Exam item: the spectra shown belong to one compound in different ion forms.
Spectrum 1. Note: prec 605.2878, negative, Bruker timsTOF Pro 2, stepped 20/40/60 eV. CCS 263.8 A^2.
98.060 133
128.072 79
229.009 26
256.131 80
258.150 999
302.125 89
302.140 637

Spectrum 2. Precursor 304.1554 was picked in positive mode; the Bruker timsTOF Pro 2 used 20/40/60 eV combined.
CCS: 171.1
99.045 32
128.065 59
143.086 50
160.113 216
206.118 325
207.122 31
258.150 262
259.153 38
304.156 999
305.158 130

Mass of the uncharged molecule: 303.1475 from 605.2878 as [2M-H]-, 303.1481 from 304.1554 as [M+H]+.
FORMULA	C17H21NO4
FRAGMENTS	from the [2M-H]- precursor, 302.140 C17H20NO4-; 258.150 C16H20NO2-; 128.072 C6H10NO2-; 98.060 C5H8NO-
SMILES	O=C(C1CCOC1)N1CCC(C(=O)O)(c2ccccc2)CC1
NAME	1-(oxolane-3-carbonyl)-4-phenylpiperidine-4-carboxylic acid
